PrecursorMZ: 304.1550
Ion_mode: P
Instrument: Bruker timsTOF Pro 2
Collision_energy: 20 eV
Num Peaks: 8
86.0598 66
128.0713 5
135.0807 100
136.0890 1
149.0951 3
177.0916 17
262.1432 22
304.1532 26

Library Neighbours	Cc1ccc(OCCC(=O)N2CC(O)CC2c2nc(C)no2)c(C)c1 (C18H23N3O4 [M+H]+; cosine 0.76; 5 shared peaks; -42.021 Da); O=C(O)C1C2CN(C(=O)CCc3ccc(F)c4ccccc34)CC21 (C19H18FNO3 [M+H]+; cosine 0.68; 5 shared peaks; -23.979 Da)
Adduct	[M+H-NH3]+
Neutral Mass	320.1736
Formula	C17H24N2O4
Precursor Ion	C17H22NO4+
Fragments	262.1432 C15H20NO3+; 177.0916 C11H13O2+; 135.0807 C9H11O+; 128.0713 C6H10NO2+; 86.0598 C4H8NO+
Smiles	COc1ccccc1C(C)CC(=O)N1CCOCC1CC(N)=O
